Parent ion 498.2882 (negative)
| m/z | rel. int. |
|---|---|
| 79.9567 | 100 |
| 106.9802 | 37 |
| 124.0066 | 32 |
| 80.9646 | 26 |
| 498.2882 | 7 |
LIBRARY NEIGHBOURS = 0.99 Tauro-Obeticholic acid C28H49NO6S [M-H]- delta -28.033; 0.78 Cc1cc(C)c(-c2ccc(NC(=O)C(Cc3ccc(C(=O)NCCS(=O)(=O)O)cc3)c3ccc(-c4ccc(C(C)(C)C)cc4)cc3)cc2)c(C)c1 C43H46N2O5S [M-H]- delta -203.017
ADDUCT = [M-H]-
CANDIDATE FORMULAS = C19H39F6N5O3 (-0.5 ppm), C19H40ClF2N9O2 (-1.4 ppm), C28H42N3O3P (-1.8 ppm), C22H47ClFN5S2 (+1.9 ppm), C26H45NO6S (-2.6 ppm); 51 CHNOPSFCl formulas within 5 ppm
FORMULA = C26H45NO6S
FRAGMENTS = 124.0066 C2H6NO3S-; 106.9802 C2H3O3S-; 80.9646 HO3S-; 79.9567 O3S-
CLASS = Lipids and lipid-like molecules > Steroids and steroid derivatives > Bile acids, alcohols and derivatives
NAME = Taurodeoxycholic acid
SMILES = CC(CCC(=O)NCCS(=O)(=O)O)C1CCC2C3CCC4CC(O)CCC4(C)C3CC(O)C12C
MAIN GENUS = Homo
INSTRUMENT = Orbitrap ID-X
COLLISION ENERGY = NCE 75
